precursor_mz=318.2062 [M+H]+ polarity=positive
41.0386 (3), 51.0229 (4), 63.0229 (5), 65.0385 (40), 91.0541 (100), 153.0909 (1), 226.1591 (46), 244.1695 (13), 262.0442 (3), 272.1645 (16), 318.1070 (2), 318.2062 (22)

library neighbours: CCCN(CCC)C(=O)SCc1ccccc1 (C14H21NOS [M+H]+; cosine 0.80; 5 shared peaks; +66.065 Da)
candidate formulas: C17H29F2NS (+0.1 ppm), C19H27NO3 (-0.5 ppm), C14H28ClN5O (+2.2 ppm), C14H27F4NO2 (+3.6 ppm), C16H28FNO4 (-4.1 ppm); 9 CHNOPSFCl formulas within 5 ppm
formula: C19H27NO3
fragments: 226.1591 C16H20N+, 91.0541 C7H7+, 65.0385 C5H5+
groups: ester; alcohol; tertiary amine; benzene ring; piperidine
smiles: CCOC(=O)C12CCC(O)CC1CCN(Cc1ccccc1)C2
instrument: Orbitrap ID-X, MSn scans merged into one pseudo-MS2
collision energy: merged NCE 20/40/45/60
